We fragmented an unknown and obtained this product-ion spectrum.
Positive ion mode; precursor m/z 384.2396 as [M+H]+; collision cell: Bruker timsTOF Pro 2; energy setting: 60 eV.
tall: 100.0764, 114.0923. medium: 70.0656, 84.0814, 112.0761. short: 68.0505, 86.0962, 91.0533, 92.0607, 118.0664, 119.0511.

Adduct [M+H]+ -> M = 384.2396 - 1.0073 = 383.2323 Da
Of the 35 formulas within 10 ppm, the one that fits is C21H29N5O2 (+0.5 ppm, RDBE 10).
Going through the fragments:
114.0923 C6H12NO+, loss of C15H18N4O
112.0761 C6H10NO+, loss of C15H20N4O
100.0764 C5H10NO+, loss of C16H20N4O; methylene-morpholinium
84.0814 C5H10N+, loss of C16H20N4O2
70.0656 C4H8N+, loss of C17H22N4O2; pyrrolinium (proline/pyrrolidine immonium)
Portions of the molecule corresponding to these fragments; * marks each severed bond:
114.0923 *CCN1CCOCC1
112.0761 *CCN1CCOCC1
100.0764 *CN1CCOCC1
84.0814 *CN1CCCC1
The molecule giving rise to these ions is O=C(Nc1cnn(CCN2CCOCC2)c1)c1cccc(CN2CCCC2)c1 (C21H29N5O2).
